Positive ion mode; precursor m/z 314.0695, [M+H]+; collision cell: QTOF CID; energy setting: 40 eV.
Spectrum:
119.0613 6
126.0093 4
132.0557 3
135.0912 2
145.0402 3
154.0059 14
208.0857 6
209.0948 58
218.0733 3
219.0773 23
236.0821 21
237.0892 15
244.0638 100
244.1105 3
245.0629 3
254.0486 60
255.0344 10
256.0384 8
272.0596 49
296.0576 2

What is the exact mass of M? 313.0618. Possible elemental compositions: C16H12ClN3O2 (+1.3 ppm), C8H10F3N5O5 (-3.8 ppm), C11H13Cl2N7 (+4.1 ppm), C9H14F3N5S2 (-6.5 ppm), C11H9F6N3O (-8.8 ppm); 64 CHNOPSFCl formulas within 10 ppm. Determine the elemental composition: C16H12ClN3O2. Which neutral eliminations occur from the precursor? C2H2O (ketene) to 272.0596. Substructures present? amide, benzene ring, aryl chloride. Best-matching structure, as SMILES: Oc1nc2ccccc2nc1-c1ccc(Cl)cc1NC(C)=O.
